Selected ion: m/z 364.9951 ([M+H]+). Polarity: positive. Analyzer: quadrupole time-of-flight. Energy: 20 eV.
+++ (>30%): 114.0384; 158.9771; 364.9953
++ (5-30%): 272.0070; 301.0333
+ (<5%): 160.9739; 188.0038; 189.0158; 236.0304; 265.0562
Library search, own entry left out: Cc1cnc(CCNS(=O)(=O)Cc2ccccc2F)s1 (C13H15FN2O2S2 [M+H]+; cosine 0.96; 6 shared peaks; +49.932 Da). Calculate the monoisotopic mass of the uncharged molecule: 363.9874. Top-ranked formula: C13H14Cl2N2O2S2. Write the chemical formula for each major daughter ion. 189.0158 C6H9N2OS2+; 114.0384 C5H8NS+. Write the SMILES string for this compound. Cc1cnc(CCNS(=O)(=O)Cc2ccc(Cl)cc2Cl)s1.
